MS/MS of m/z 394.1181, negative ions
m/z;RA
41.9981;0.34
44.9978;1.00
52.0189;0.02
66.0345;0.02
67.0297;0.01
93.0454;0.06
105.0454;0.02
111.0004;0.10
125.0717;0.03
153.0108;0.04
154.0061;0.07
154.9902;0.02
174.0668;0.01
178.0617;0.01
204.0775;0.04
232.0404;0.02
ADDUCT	[M+HCOO]-
FORMULA	C17H20ClN3O3
SMILES	COCCn1cc(C2OCCC2NC(=O)c2ccc(Cl)cc2)cn1
INSTRUMENT	Orbitrap ID-X
COLLISION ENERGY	NCE 60%
